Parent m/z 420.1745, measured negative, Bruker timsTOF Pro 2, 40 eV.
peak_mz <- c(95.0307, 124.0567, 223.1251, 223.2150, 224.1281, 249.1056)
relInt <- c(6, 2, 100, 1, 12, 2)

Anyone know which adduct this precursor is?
[M+HCOO]-
Uncharged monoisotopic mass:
375.1758
Formulas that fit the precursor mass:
C20H23F2N3O2 (+1.2 ppm), C12H27F2N5O4S (+3.0 ppm), C22H30ClNS (-6.5 ppm), C18H22F5N3 (+7.8 ppm); 69 CHNOPSFCl formulas within 10 ppm
Formula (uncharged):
C20H23F2N3O2
Resolved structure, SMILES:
CCCC(NC(=O)NCc1ccc(F)cc1)C(=O)NCc1ccc(F)cc1
